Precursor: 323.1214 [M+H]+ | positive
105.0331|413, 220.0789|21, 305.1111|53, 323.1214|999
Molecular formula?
C19H18N2OS
For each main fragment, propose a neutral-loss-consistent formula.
305.1111 C19H17N2S+, 105.0331 C7H5O+
Diagnostic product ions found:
105.0331 = benzoyl
Annotated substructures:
amide; benzene ring; thiazole
Proposed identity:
INH6
Report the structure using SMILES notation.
Cc1cc(C)c(-c2csc(NC(=O)c3ccccc3)n2)c(C)c1
Instrument:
Orbitrap ID-X
CE:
NCE 20
